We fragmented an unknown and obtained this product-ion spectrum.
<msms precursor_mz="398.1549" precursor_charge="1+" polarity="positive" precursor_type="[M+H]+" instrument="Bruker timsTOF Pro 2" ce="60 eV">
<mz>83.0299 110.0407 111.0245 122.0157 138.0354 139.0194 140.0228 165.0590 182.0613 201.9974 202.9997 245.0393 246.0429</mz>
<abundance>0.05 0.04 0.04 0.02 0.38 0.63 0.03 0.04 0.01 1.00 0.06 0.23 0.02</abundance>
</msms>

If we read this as [M+H]+, the neutral should be 398.1549 - 1.0073 = 397.1476 Da.
Formula: C18H24FN3O4S, +1.2 ppm, RDBE 8 (one of 118 candidates at 10 ppm).
Subformula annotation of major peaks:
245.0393 C9H10FN2O3S+, loss of C9H15NO
201.9974 C7H5FNO3S+, loss of C11H20N2O
138.0354 C7H5FNO+, loss of C11H20N2O3S
110.0407 C6H5FN+, loss of C12H20N2O4S
Substructure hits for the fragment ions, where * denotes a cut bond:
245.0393 *CCN(*)C(=O)c1ccc(S(N)(=O)=O)cc1F
201.9974 *C(=O)c1ccc(S(N)(=O)=O)cc1F
All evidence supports C18H24FN3O4S with the connectivity C1CCCC(CC2C(=O)NCCN2C(=O)c2ccc(S(N)(=O)=O)cc2F)C1.
